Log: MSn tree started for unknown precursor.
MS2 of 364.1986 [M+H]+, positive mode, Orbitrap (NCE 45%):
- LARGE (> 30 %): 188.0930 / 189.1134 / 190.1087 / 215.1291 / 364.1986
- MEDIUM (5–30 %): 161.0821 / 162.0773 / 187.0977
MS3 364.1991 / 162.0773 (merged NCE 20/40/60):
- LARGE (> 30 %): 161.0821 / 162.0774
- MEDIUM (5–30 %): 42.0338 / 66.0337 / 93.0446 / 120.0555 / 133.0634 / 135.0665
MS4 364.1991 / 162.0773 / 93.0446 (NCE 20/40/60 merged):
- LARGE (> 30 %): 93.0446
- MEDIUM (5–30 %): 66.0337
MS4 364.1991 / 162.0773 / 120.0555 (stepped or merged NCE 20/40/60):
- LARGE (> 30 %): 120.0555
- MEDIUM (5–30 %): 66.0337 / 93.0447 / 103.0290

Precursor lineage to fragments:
C18H22N9+, minus C11H14N4 gives C7H8N5+, minus CH2N2 gives C6H6N3+
Formula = C18H21N9
Smiles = c1cn2nc(C)cc2c(N2CCCN(c3ccc4nnc(C)n4n3)CC2)n1
